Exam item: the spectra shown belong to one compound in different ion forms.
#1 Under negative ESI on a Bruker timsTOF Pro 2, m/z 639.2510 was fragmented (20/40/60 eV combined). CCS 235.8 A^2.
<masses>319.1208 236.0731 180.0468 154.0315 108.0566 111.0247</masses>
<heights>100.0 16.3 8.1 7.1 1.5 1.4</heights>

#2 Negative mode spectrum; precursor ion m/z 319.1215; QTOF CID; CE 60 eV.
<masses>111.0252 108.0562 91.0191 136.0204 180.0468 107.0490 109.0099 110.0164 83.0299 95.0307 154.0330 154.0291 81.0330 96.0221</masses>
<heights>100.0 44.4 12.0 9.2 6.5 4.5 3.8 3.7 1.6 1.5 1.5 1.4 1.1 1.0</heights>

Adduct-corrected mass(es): 320.1291 from 639.2510 as [2M-H]-; 320.1288 from 319.1215 as [M-H]-.
Formula: C15H17FN4O3
Fragments: from the [2M-H]- precursor, 319.1208 C15H16FN4O3-, 236.0731 C12H11FNO3-, 180.0468 C9H7FNO2-, 154.0315 C7H5FNO2-
Smiles: O1C(CNC(=O)c2cc(F)ccc2OC)CCC1c1ncn[nH]1
